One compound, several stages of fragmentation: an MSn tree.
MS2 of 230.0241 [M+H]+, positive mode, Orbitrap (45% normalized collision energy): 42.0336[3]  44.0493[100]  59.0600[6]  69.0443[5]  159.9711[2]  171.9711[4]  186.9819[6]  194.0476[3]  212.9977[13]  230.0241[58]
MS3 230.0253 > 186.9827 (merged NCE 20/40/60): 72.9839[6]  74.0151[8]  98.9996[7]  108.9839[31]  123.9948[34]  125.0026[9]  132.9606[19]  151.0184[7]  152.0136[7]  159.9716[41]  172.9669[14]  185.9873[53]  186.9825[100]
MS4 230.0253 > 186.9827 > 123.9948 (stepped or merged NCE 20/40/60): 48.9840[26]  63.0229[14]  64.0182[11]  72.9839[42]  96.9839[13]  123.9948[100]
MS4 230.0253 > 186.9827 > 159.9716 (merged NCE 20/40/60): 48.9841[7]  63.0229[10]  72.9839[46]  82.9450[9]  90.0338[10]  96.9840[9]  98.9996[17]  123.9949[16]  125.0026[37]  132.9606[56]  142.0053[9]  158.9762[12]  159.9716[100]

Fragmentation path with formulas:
C9H10Cl2N3+ -(C2H5N)-> C7H5Cl2N2+ -(CH2ClN)-> C6H3ClN+
C9H10Cl2N3+ -(C2H5N)-> C7H5Cl2N2+ -(CHN)-> C6H4Cl2N+
Molecular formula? C9H9Cl2N3
Which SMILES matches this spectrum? Clc1cccc(Cl)c1NC1=NCCN1
Assigned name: clonidine
